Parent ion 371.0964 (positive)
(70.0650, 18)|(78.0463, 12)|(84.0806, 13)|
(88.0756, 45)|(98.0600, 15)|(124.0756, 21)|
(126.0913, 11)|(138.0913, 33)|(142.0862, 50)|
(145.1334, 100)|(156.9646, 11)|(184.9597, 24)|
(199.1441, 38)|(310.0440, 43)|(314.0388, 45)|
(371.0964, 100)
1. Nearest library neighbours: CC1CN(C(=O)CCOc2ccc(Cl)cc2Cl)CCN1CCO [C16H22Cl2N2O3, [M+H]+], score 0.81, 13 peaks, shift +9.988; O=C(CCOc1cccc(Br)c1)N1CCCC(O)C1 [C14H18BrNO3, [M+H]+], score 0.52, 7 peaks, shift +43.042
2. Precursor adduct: [M+H]+
3. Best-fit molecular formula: C16H23BrN2O3
4. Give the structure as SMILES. CC1CN(C(=O)CCOc2ccccc2Br)CCN1CCO
5. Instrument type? Orbitrap ID-X, MSn scans merged into one pseudo-MS2
6. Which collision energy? stepped or merged NCE 20/30/40/60
